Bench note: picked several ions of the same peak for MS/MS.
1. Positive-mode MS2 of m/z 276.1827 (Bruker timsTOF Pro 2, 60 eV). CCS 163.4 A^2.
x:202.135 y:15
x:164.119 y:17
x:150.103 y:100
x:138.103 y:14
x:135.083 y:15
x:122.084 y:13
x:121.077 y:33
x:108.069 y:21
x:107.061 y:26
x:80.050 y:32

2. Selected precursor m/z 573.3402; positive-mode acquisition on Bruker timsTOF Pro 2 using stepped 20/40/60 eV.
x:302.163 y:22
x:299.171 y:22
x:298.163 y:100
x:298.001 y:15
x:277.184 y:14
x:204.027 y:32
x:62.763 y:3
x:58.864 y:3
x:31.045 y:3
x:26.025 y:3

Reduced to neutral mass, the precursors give 275.1754 from 276.1827 as [M+H]+, 275.1755 from 573.3402 as [2M+Na]+.
Molecular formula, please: C14H21N5O
Dominant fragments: from the [2M+Na]+ precursor, 298.163 C14H21N5NaO+
Suggested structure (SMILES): CCc1cc(N2CCC3C(C2)NC(=O)N3C)nc(C)n1
